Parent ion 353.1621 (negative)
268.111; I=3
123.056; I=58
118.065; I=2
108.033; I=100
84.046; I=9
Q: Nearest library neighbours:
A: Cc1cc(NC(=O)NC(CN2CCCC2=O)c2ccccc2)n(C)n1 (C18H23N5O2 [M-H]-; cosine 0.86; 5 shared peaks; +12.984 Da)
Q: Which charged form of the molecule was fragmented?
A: [M-H]-
Q: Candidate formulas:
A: C18H30Cl2F2 (+0.3 ppm), C19H22N4O3 (+0.5 ppm), C17H21F3N4O (+7.4 ppm), C16H26N4O3S (-9.0 ppm), C17H32Cl2O3 (-9.8 ppm); 53 CHNOPSFCl formulas within 10 ppm
Q: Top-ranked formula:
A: C19H22N4O3
Q: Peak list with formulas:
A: 123.056 C6H7N2O-, 108.033 C5H4N2O-, 84.046 C4H6NO-
Q: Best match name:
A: 3-(2-methoxypyridin-3-yl)-1-[2-(2-oxopyrrolidin-1-yl)-1-phenylethyl]urea
Q: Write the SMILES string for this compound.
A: COc1ncccc1NC(=O)NC(CN1CCCC1=O)c1ccccc1
Q: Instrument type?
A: Bruker timsTOF Pro 2
Q: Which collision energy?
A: 20/40/60 eV combined
Q: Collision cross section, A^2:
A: 200.2
